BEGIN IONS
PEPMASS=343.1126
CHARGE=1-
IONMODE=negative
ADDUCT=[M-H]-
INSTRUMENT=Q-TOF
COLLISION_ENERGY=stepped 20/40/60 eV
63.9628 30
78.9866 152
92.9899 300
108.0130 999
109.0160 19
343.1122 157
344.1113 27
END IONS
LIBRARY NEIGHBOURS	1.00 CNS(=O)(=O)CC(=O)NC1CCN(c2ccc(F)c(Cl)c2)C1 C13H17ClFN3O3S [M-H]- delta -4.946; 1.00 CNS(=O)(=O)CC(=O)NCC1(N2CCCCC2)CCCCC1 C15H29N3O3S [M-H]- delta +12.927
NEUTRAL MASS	344.1195
FORMULA	C18H20N2O3S
FRAGMENTS	108.0130 C2H6NO2S-; 92.9899 CH3NO2S-; 78.9866 CH3O2S-; 63.9628 O2S-
RDBE	10
SMILES	CNS(=O)(=O)CC(=O)N1Cc2ccccc2C(c2ccccc2)C1
NAME	N-methyl-2-oxo-2-(4-phenyl-1,2,3,4-tetrahydroisoquinolin-2-yl)ethane-1-sulfonamide
